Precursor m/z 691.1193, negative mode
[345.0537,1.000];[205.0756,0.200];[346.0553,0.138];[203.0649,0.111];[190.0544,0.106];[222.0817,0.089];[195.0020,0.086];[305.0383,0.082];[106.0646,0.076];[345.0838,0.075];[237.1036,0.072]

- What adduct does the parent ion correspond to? [2M-H]-
- So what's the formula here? C16H14N2O5S
- Which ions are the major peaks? 106.0646 C7H8N-
- Detected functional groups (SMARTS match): carboxylic acid, methoxy, aniline nitrogen, nitrile, sulfonamide, benzene ring
- SMILES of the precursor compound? COc1cc(C#N)ccc1S(=O)(=O)N(C)c1ccccc1C(=O)O
- Instrument: Bruker timsTOF Pro 2
- Energy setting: stepped 20/40/60 eV
- CCS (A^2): 230.3
